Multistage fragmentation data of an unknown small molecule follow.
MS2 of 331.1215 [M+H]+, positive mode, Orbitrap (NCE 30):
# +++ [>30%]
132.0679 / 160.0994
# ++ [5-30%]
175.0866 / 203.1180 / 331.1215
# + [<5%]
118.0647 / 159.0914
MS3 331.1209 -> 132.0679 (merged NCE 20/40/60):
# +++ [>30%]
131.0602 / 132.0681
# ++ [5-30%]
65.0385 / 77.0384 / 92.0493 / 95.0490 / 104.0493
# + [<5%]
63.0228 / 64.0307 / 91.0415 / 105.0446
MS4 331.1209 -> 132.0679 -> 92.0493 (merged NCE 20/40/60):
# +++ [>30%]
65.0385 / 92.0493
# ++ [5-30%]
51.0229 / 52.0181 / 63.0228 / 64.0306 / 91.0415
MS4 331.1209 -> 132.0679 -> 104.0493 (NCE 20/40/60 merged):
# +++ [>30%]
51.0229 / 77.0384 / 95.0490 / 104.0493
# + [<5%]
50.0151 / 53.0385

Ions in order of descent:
C18H20ClN2O2+ -(C10H12ClO2)-> C8H8N2+ -(C2H2N)-> C6H6N+
C18H20ClN2O2+ -(C10H12ClO2)-> C8H8N2+ -(CH2N)-> C7H6N+
{"formula": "C18H19ClN2O2", "smiles": "CCOCCn1c(COc2ccc(Cl)cc2)nc2ccccc21"}
